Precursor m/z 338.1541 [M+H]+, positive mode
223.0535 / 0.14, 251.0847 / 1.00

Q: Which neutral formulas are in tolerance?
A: C9H23N9OS2 (+0.4 ppm), C14H17F2N7O (+1.7 ppm), C16H23N3O3S (+2.4 ppm), C21H20FNO2 (-2.9 ppm); 21 CHNOPSFCl formulas within 5 ppm
Q: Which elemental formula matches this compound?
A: C16H23N3O3S
Q: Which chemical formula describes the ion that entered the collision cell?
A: C16H24N3O3S+
Q: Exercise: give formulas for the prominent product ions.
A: 251.0847 C12H15N2O2S+, 223.0535 C10H11N2O2S+
Q: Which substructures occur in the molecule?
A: ester; tertiary amine; aniline nitrogen; benzene ring; morpholine
Q: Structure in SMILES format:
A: CCOC(=O)c1ccc(NC(=S)NCCN2CCOCC2)cc1
Q: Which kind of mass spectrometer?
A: Orbitrap ID-X
Q: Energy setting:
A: 30% (normalized)
